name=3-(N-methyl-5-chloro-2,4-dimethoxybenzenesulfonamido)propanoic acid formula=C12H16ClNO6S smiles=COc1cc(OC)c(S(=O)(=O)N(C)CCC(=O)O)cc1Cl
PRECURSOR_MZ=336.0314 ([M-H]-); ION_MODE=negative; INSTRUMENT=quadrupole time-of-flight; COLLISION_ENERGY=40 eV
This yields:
BEGIN PEAKS
> 64.9696   57 HO2S-
> 110.9997   144 C6H4Cl-
> 125.9871   263
> 141.0116   80 C7H6ClO-
> 151.9907   44
> 154.9905   875 C7H4ClO2-
> 168.0213   66
> 169.9777   385
> 170.0008   221
> 204.9728   454 C7H6ClO3S-
> 219.9586   49
> 233.9979   65
> 264.0121   999 C9H11ClNO4S-
> 266.0025   63
END PEAKS
CCS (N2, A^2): 167.4
